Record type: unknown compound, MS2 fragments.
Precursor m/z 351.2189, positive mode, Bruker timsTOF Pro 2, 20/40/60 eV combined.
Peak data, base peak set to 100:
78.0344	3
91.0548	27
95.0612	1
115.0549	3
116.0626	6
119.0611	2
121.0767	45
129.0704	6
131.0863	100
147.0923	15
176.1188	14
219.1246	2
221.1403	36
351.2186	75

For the [M+H]+ case the neutral comes to 351.2189 - 1.0073 = 350.2116 Da.
Mass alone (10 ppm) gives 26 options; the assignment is C21H26N4O, error +2.7 ppm, RDBE 11.
Working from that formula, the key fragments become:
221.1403 C11H17N4O+, loss of C10H10
176.1188 C10H14N3+, loss of C11H13NO
147.0923 C9H11N2+, loss of C12H16N2O
131.0863 C10H11+, loss of C11H16N4O
129.0704 C10H9+, loss of C11H18N4O
121.0767 C7H9N2+, loss of C14H18N2O
116.0626 C9H8+, loss of C12H19N4O
115.0549 C9H7+, loss of C12H20N4O
91.0548 C7H7+, loss of C14H20N4O; benzyl/tropylium
Fragment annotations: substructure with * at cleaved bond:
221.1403 *NC(=O)CN1CCN(c2ccccn2)CC1
176.1188 *CN1CCN(c2ccccn2)CC1
147.0923 *CCN(CC*)c1ccccn1
131.0863 *C1CCCc2ccccc21
The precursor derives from 2-[4-(pyridin-2-yl)piperazin-1-yl]-N-(1,2,3,4-tetrahydronaphthalen-1-yl)acetamide (C21H26N4O), SMILES n1ccccc1N1CCN(CC(=O)NC2CCCc3ccccc32)CC1.
